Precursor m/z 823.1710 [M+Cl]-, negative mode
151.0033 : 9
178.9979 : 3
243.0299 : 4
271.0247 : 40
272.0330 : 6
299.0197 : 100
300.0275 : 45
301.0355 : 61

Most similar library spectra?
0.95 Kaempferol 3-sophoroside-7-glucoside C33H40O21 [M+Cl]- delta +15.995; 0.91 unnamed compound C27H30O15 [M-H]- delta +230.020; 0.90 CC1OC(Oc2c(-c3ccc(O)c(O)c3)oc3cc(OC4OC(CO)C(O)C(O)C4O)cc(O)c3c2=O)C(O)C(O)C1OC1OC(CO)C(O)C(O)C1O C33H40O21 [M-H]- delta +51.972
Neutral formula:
C33H40O22
Assign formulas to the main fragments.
301.0355 C15H9O7-; 300.0275 C15H8O7-; 299.0197 C15H7O7-
What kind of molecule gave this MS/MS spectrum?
Phenylpropanoids and polyketides > Flavonoids
Biosynthetic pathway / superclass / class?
Shikimates and Phenylpropanoids / Flavonoids
Functional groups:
phenol, alcohol, glycoside, benzene ring
Structure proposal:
C1(O)C(Oc2c(-c3ccc(O)c(O)c3)oc3cc(OC4OC(COC5OC(CO)C(O)C(O)C5O)C(O)C(O)C4O)cc(O)c3c2=O)OC(CO)C(O)C1O
Can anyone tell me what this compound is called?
Quercetin 3-O-beta-D-glucose-7-O-beta-D-gentiobioside
Has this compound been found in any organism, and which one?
Gleditsia triacanthos
Instrument:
Orbitrap ID-X
Collision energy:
60% (normalized)
